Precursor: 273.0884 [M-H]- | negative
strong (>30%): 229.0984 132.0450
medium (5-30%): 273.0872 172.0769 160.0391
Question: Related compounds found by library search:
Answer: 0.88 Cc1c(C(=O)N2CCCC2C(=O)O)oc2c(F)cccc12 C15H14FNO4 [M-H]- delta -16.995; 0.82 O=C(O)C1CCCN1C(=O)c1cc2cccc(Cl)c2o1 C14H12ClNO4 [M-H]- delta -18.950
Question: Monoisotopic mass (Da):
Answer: 274.0954
Question: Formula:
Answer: C14H14N2O4
Question: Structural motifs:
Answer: carboxylic acid, amide, pyridine, pyrrolidine, furan
Question: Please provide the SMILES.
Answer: Cc1ccc2oc(C(=O)N3CCCC3C(=O)O)cc2n1
Question: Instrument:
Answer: Bruker timsTOF Pro 2
Question: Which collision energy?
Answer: 20 eV
Question: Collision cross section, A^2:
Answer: 175.6
